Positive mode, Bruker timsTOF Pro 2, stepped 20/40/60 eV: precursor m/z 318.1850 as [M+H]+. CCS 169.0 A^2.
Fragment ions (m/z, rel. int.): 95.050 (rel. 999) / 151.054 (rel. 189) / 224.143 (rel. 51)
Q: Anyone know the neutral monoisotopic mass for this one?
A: 317.1773
Q: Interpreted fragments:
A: 224.143 C8H22N3O2S+, 95.050 C6H7O+
Q: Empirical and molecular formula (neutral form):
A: C14H27N3O3S
Q: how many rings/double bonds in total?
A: 3
Q: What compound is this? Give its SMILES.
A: CCN(CC)S(=O)(=O)N(CCN(C)C)Cc1ccc(C)o1
